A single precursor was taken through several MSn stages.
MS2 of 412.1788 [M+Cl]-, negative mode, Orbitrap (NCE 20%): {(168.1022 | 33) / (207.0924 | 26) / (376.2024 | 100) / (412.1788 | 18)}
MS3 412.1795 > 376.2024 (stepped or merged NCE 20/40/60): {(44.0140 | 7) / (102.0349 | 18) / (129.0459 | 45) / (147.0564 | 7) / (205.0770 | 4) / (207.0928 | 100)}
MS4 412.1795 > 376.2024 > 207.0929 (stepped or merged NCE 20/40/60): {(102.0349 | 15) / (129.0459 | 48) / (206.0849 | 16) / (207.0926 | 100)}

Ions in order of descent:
C23H27ClN3O2- -(ClH)-> C23H26N3O2- -(C9H15NO2)-> C14H11N2-
Which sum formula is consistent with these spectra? C23H27N3O2. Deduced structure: O=C(NC1CCCCCC1CO)C(c1ccccc1)n1cnc2ccccc21.
